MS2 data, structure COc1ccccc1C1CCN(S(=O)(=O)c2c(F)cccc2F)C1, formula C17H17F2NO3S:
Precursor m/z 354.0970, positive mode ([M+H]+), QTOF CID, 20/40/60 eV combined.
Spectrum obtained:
mz,intensity,formula
91.0548,28,C7H7+
113.0202,32,C6H3F2+
129.0153,29,
146.0731,22,C10H10O+
161.0968,100,
176.9824,64,C6H3F2O2S+
206.0088,21,C7H6F2NO2S+
246.0403,86,C10H10F2NO2S+
CCS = 168.6
